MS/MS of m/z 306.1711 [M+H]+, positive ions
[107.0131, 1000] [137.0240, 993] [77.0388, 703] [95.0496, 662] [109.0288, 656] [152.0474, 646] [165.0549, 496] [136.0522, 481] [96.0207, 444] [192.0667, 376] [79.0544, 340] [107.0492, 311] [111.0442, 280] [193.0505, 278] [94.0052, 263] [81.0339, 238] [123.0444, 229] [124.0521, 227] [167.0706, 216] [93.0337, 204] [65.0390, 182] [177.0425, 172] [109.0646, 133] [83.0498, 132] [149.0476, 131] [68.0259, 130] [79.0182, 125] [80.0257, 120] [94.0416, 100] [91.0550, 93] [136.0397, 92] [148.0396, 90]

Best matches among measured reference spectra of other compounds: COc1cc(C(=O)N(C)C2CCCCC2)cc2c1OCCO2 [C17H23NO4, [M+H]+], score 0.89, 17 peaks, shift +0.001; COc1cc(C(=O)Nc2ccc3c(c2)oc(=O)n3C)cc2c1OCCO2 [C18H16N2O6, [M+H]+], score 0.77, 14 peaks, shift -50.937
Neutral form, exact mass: 305.1627
Formula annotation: C17H23NO4
Anyone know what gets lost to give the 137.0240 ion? C10H19NO
Functional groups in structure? amide; methoxy; benzene ring
Identify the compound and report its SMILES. CCN(C(=O)c1cc(OC)c2c(c1)OCCO2)C1CCCC1
Instrument: Bruker timsTOF Pro 2
Which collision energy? 60 eV
CCS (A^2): 174.3
